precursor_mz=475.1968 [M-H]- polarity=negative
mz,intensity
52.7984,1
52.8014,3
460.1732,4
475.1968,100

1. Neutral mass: 476.2060
2. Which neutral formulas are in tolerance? C21H43Cl2O3PS (-1.4 ppm), C29H30ClFN2O (+2.1 ppm), C28H30FN2O2P (+2.5 ppm), C26H28N4O5 (-4.0 ppm), C19H30F2N6O4S (+4.9 ppm); 122 CHNOPSFCl formulas within 5 ppm
3. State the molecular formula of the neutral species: C26H28N4O5
4. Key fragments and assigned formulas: 460.1732 C25H24N4O5-
5. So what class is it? Pyridines and derivatives / Phenylpyridines
6. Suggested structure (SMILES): COCCCNC(=O)c1cc(-c2ccc(OC)c(OC)c2)nc2n[nH]c(-c3ccc(OC)cc3)c12
7. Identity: 6-(3,4-dimethoxyphenyl)-3-(4-methoxyphenyl)-N-(3-methoxypropyl)-2H-pyrazolo[3,4-b]pyridine-4-carboxamide
8. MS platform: Orbitrap ID-X
9. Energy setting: NCE 20
